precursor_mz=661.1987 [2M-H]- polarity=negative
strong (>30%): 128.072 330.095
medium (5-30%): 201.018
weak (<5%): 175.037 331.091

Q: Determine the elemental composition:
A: C15H16F3NO4
Q: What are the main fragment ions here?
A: 128.072 C6H10NO2-
Q: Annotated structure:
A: O=C(O)C1CCN(C(=O)Cc2ccc(OC(F)(F)F)cc2)CC1
Q: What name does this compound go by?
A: 1-{2-[4-(trifluoromethoxy)phenyl]acetyl}piperidine-4-carboxylic acid
Q: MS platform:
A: Bruker timsTOF Pro 2
Q: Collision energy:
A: 40 eV
Q: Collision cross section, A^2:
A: 252.9
